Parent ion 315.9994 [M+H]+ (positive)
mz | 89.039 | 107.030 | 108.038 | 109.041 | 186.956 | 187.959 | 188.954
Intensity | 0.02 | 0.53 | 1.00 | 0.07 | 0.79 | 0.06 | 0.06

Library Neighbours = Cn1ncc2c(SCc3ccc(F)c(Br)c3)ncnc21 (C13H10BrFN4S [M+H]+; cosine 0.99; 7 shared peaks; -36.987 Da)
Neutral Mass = 314.9906
Formula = C12H11BrFNO3
Fragments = 186.956 C7H5BrF+, 108.038 C7H5F+, 107.030 C7H4F+
Groups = carboxylic acid; amide; benzene ring; aryl fluoride; aryl bromide
Smiles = O=C(O)C1(C(=O)NCc2ccc(F)cc2Br)CC1
Instrument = Bruker timsTOF Pro 2
Collision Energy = 60 eV
